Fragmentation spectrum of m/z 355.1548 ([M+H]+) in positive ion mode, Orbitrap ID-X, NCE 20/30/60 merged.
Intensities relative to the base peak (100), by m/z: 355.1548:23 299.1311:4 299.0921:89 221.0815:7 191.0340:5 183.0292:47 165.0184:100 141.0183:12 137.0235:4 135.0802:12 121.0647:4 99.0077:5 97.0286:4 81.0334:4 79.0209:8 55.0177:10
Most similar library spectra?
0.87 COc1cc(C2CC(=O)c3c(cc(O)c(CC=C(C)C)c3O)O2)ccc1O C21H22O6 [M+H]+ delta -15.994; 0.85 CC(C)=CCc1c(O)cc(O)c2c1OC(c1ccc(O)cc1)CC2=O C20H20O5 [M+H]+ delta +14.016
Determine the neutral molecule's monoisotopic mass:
354.1467
Formulas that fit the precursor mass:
C16H25F3O3S (-0.4 ppm), C22H18N4O (-1.5 ppm), C17H18F4N4 (+2.2 ppm), C21H22O5 (+2.3 ppm), C19H19FN4O2 (-4.7 ppm); 32 CHNOPSFCl formulas within 5 ppm
What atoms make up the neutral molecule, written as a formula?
C21H22O5
Label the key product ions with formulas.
299.0921 C17H15O5+; 165.0184 C8H5O4+; 135.0802 C9H11O+
State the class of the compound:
Flavonoids / Flavans
Assigned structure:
COc1ccc(C2CC(=O)c3c(cc(O)c(CC=C(C)C)c3O)O2)cc1
Identify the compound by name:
5,7-dihydroxy-2-(4-methoxyphenyl)-6-(3-methylbut-2-enyl)-2,3-dihydrochromen-4-one
